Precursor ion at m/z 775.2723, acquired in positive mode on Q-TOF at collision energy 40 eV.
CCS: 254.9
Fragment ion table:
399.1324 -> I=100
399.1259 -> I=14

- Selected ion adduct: [2M+Na]+
- Neutral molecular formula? C22H20N2O4
- Looking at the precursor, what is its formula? C44H40N4NaO8+
- Identify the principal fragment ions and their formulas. 399.1324 C22H20N2NaO4+
